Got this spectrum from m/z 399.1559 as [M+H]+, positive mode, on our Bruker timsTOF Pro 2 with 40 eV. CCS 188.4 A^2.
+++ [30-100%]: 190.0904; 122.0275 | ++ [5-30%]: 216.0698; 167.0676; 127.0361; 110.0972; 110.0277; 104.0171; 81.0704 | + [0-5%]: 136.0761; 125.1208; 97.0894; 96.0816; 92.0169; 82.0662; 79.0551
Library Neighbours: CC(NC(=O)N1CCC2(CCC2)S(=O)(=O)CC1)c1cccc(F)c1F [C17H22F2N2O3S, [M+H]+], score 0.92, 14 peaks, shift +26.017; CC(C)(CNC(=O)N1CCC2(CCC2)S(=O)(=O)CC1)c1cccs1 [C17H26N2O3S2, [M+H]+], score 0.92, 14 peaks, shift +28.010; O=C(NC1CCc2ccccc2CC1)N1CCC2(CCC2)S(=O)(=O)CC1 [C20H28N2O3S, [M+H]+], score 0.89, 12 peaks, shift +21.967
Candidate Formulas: C19H24F2N2O3S (+2.6 ppm), C13H26N4O8S (+3.7 ppm), C21H31ClOS2 (-4.7 ppm); 142 CHNOPSFCl formulas within 10 ppm
Formula: C19H24F2N2O3S
Smiles: O=C(NCC1CC1c1c(F)cccc1F)N1CCC2(CCC2)S(=O)(=O)CC1
